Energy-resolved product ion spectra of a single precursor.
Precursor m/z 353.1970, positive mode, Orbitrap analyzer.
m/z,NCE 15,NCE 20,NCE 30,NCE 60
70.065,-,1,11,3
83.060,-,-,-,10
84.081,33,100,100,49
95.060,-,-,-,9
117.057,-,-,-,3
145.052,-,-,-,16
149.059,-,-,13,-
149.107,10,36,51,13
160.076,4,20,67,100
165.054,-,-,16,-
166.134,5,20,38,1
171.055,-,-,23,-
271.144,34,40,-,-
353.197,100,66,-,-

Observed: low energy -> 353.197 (C20H25N4O2+) base peak; high energy -> 160.076 (C10H10NO+) base peak.
{"adduct": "[M+H]+", "formula": "C20H24N4O2", "smiles": "COc1ccc2[nH]cc(CC(=O)N3CCCCC3c3ccnn3C)c2c1"}
